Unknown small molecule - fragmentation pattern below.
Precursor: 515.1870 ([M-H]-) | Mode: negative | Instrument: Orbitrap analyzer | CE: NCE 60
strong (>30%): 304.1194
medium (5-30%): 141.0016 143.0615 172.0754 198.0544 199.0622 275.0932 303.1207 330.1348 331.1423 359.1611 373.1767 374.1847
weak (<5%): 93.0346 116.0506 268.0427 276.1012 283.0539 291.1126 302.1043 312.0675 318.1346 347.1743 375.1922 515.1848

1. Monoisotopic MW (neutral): 516.1944
2. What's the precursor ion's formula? C27H27N6O3S-
3. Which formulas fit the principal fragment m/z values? 375.1922 C21H23N6O-, 373.1767 C21H21N6O-, 359.1611 C20H19N6O-, 330.1348 C19H16N5O-, 304.1194 C17H14N5O-, 283.0539 C15H11N2O2S-, 143.0615 C9H7N2-, 141.0016 C6H5O2S-
4. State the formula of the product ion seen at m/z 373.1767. C21H21N6O-
5. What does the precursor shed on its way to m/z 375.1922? C6H4O2S
6. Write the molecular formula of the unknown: C27H28N6O3S
7. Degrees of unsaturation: 17
8. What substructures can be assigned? amide, tertiary amine, aniline nitrogen, sulfonamide, benzene ring, piperazine, pyrazole
9. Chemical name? bpr1j-097
10. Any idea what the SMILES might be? CN1CCN(c2ccc(C(=O)Nc3cc(-c4cccc(NS(=O)(=O)c5ccccc5)c4)[nH]n3)cc2)CC1
